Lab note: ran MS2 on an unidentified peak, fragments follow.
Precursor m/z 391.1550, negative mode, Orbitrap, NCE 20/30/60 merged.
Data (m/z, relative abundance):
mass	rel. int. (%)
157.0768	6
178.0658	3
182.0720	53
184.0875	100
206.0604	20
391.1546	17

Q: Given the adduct [M-H]-, what is the neutral mass? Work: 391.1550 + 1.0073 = 392.1623 Da.
61 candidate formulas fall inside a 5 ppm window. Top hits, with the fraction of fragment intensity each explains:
C17H24N6O3S -2.0 ppm, 100%
C18H25N4O4P +2.4 ppm, 100%
C15H18F2N10O -2.6 ppm, 100%
C25H20N4O -3.7 ppm, 100%
Result: C25H20N4O (-3.7 ppm, RDBE 18). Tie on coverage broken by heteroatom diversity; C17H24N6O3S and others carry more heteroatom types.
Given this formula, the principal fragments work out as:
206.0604 C14H8NO-, loss of C11H11N3
184.0875 C11H10N3-, loss of C14H9NO
182.0720 C11H8N3-, loss of C14H11NO
157.0768 C10H9N2-, loss of C15H10N2O
Structural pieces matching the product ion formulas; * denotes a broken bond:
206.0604 *C(=O)NC1c2ccccc2-c2ccccc21
184.0875 *Nc1cnc(C)nc1-c1ccccc1
182.0720 *Nc1cnc(C)nc1-c1ccccc1
157.0768 *c1ncc(*)c(-c2ccccc2)n1
Compound: TrkA-IN-1. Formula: C25H20N4O. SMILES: Cc1ncc(NC(=O)NC2c3ccccc3-c3ccccc32)c(-c2ccccc2)n1.
